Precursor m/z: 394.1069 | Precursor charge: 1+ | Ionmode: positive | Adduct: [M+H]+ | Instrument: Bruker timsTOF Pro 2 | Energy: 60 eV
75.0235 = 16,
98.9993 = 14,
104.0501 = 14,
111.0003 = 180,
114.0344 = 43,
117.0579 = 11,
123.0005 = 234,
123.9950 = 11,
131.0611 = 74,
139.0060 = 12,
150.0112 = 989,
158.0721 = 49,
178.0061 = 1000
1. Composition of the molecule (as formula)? C20H16ClN5O2
2. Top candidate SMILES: Cc1onc(-c2ccccc2Cl)c1C(=O)NCc1ncnn1-c1ccccc1
3. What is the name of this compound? 3-(2-chlorophenyl)-5-methyl-N-[(1-phenyl-1H-1,2,4-triazol-5-yl)methyl]-1,2-oxazole-4-carboxamide
